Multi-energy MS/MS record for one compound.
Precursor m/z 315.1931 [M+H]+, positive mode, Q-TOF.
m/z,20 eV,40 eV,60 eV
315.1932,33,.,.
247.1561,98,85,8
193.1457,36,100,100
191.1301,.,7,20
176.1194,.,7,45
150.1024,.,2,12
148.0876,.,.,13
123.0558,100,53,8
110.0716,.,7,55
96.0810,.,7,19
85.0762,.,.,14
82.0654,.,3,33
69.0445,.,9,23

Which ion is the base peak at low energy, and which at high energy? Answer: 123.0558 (C6H7N2O+) and 193.1457 (C10H17N4+), respectively.
FRAGMENTS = 247.1561 C13H19N4O+; 193.1457 C10H17N4+; 191.1301 C10H15N4+; 176.1194 C10H14N3+; 148.0876 C8H10N3+; 123.0558 C6H7N2O+; 110.0716 C5H8N3+; 96.0810 C6H10N+
FORMULA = C16H22N6O
SMILES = O=C(CCn1cccn1)N1CCC(c2nnc3n2CCC3)CC1
